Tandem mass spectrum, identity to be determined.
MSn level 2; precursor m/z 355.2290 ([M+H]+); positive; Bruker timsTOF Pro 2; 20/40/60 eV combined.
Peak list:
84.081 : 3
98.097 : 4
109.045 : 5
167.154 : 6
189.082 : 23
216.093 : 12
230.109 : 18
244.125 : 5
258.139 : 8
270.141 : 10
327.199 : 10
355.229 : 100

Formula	C21H27FN4
Name	1-cyclobutyl-4-{2-[(4-fluorophenyl)methyl]pyrimidin-4-yl}-6-methyl-1,4-diazepane
Smiles	CC1CN(c2ccnc(Cc3ccc(F)cc3)n2)CCN(C2CCC2)C1
